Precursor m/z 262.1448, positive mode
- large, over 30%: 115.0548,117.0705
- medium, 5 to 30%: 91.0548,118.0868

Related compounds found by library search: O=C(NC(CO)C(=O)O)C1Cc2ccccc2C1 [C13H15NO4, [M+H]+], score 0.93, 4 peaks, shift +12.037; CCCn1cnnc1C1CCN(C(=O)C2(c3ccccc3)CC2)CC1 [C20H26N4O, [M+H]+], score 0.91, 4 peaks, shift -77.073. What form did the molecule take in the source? [M+H]+. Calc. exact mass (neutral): 261.1365. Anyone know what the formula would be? C15H19NO3. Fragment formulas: 118.0868 C5H12NO2+, 117.0705 C9H9+, 115.0548 C9H7+, 91.0548 C7H7+. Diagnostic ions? 91.0548 = benzyl/tropylium. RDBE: 7. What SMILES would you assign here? COC(=O)C(C)N(C)C(=O)C1CCc2ccccc21. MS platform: Bruker timsTOF Pro 2. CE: stepped 20/40/60 eV. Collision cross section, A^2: 158.3.
